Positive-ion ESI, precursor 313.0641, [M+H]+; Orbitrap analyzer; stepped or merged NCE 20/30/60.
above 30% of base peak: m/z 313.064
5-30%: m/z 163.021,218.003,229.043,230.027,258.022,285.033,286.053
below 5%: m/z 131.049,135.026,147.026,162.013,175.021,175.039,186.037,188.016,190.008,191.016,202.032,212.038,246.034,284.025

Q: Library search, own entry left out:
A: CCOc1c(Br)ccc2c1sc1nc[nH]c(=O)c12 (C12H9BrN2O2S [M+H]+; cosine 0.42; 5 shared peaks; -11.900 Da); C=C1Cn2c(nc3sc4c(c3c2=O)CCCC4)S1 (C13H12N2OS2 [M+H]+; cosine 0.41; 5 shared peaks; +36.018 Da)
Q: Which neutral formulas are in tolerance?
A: C16H12N2O3S (-0.1 ppm), C12H15ClF2O5 (-2.5 ppm), C13H10F2N2O5 (+3.4 ppm), C7H12F4N2O7 (-4.0 ppm); 39 CHNOPSFCl formulas within 5 ppm
Q: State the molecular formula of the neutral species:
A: C16H12N2O3S
Q: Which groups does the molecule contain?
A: nitrile; benzene ring; thiazole
Q: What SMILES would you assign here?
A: c12cc(OCC)ccc1cc(-c1csc(CC#N)n1)c(=O)o2
Q: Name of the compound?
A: [4-(7-ethoxy-2-oxo-2H-chromen-3-yl)-1,3-thiazol-2-yl]acetonitrile
